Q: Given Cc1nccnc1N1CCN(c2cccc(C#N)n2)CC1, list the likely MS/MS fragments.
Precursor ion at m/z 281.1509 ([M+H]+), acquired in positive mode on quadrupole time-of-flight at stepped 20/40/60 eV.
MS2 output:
95.0611	19
96.0685	9
103.0297	18
109.0765	10
136.0875	41
146.0718	36
172.0874	13
281.1524	100
